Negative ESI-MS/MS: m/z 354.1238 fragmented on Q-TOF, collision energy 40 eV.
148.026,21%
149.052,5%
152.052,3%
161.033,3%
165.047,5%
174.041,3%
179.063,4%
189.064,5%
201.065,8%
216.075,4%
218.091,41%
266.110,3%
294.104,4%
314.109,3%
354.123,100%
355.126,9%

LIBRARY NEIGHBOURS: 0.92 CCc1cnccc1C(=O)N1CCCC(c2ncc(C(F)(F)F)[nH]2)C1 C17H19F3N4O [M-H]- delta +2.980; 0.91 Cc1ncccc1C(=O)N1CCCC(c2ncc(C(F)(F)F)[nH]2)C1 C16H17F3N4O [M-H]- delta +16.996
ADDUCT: [M-H]-
NEUTRAL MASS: 355.1308
CANDIDATE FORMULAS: C17H17F4N3O (+0.8 ppm), C16H22ClN3O4 (+3.4 ppm), C13H24F2N3O2PS (+4.5 ppm), C9H19ClFN9O3 (+7.7 ppm), C16H25Cl2F2NO (+8.3 ppm); 72 CHNOPSFCl formulas within 10 ppm
FORMULA: C17H17F4N3O
PRECURSOR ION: C17H16F4N3O-
GROUPS: amide, benzene ring, piperidine, imidazole, trifluoromethyl, aryl fluoride
SMILES: Cc1ccc(C(=O)N2CCCC(c3ncc(C(F)(F)F)[nH]3)C2)cc1F
